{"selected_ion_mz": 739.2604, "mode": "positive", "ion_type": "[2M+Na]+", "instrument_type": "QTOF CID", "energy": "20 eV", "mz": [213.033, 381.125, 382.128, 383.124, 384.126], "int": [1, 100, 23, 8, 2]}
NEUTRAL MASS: 358.1351
FORMULA: C19H22N2O3S
GROUPS: sulfonamide, benzene ring
SMILES: Cc1ccccc1C(NS(=O)(=O)Cc1noc2ccccc12)C(C)C
